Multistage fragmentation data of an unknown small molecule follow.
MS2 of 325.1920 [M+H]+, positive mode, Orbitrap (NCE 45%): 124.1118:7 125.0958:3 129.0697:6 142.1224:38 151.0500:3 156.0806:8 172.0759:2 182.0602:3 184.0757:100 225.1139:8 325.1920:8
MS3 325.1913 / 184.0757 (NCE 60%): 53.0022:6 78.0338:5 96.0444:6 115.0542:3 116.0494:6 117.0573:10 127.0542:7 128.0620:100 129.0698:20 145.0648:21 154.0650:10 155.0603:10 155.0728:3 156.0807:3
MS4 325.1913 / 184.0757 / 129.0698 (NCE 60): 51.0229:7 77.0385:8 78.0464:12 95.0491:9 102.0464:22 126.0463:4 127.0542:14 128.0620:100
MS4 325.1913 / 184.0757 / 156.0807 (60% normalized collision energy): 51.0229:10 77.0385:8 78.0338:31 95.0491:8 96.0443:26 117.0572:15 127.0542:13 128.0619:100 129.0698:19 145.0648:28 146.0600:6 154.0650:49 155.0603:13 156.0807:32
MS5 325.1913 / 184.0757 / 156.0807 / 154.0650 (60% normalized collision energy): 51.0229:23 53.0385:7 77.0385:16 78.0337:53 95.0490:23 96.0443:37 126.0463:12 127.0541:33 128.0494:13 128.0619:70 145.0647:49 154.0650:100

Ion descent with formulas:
C20H25N2O2+, minus C8H15NO gives C12H10NO+, minus C2HNO gives C10H9+
C20H25N2O2+, minus C8H15NO gives C12H10NO+, minus CO gives C11H10N+, minus H2 gives C11H8N+
Which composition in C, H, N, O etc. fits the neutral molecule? C20H24N2O2. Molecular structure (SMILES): CCC1(CO)CCN(C(=O)c2cncc(-c3ccccc3)c2)CC1.
